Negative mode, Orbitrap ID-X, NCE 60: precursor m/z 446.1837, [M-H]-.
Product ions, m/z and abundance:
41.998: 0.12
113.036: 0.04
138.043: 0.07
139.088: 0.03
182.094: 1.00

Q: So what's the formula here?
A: C24H25N5O4
Q: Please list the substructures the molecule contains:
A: amide; imide; urea; benzene ring; piperidine
Q: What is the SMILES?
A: C1(=O)NC2(CCN(C(=O)Nc3cccc(C(=O)N4CCc5ccccc54)c3)CC2)C(=O)N1C
